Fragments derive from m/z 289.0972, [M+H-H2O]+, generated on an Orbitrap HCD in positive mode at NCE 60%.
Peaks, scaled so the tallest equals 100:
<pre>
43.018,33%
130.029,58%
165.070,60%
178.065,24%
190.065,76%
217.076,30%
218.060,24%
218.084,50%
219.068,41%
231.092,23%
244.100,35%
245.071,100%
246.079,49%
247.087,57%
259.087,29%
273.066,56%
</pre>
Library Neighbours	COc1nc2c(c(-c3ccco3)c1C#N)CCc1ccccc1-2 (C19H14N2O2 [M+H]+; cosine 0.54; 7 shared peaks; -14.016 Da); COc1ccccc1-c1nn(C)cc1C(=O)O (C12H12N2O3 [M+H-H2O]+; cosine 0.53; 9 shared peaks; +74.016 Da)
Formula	C18H14N2O3
Neutral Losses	CH2O (formaldehyde) to 259.087
Groups	amide, ketone, benzene ring
Smiles	Cc1cc(NC(=O)c2ccccc2C(=O)c2ccccc2)no1
